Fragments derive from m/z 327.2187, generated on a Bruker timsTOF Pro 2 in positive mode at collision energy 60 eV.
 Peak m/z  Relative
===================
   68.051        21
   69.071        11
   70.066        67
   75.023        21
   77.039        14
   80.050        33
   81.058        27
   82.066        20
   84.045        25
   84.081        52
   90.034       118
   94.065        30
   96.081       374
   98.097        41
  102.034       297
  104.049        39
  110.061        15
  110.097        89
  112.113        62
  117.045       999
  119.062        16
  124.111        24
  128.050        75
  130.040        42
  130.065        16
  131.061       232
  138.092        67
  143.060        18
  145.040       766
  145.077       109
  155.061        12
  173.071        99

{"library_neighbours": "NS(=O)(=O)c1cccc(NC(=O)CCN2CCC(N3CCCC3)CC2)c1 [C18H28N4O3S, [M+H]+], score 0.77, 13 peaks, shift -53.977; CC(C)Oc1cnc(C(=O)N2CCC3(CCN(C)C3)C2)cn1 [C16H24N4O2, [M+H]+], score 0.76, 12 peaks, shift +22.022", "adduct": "[M+H]+", "formula": "C19H26N4O", "fragments": "145.040 C8H5N2O+; 117.045 C7H5N2+; 96.081 C6H10N+", "smiles": "N#Cc1cccc(NC(=O)CCN2CCC(N3CCCC3)CC2)c1", "name": "N-(3-cyanophenyl)-3-[4-(pyrrolidin-1-yl)piperidin-1-yl]propanamide"}
